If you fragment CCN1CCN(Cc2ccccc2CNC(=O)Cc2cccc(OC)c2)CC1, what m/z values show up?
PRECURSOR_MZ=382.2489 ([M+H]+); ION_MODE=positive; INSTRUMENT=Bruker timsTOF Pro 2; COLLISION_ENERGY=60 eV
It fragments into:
m/z 77.0392 (10) <C6H5+>, m/z 91.0547 (28) <C7H7+>, m/z 93.0705 (34) <C7H9+>, m/z 105.0704 (12) <C8H9+>, m/z 118.0657 (6) <C8H8N+>, m/z 120.0814 (100) <C8H10N+>, m/z 121.0670 (62) <C8H9O+>, m/z 165.0709 (4), m/z 178.0785 (3), m/z 191.0859 (4), m/z 192.0940 (4), m/z 208.0892 (11)
CCS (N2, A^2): 193.1
